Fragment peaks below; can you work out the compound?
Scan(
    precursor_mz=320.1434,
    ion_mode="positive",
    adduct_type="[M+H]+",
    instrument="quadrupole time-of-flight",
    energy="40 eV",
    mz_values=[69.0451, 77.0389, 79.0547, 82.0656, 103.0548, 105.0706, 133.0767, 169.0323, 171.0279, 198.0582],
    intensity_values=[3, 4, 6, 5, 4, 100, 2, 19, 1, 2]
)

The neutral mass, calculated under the [M+H]+ assumption, is 320.1434 - 1.0073 = 319.1361 Da.
Of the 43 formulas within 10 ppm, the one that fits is C16H21N3O2S (+2.1 ppm, RDBE 8).
Explained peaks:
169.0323 C8H9O2S+, loss of C8H13N3
105.0706 C8H9+, loss of C8H13N3O2S
103.0548 C8H7+, loss of C8H15N3O2S
82.0656 C5H8N+, loss of C11H14N2O2S
77.0389 C6H5+, loss of C10H17N3O2S; phenyl
Here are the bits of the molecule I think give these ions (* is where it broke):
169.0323 *S(=O)(=O)c1ccc(C)cc1C
105.0706 *c1ccc(C)cc1C
103.0548 *c1ccc(C)cc1C
82.0656 *C1CCN(*)CC1
What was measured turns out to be Cc1ccc(S(=O)(=O)N2CCC(n3ccnc3)CC2)c(C)c1, i.e. C16H21N3O2S.
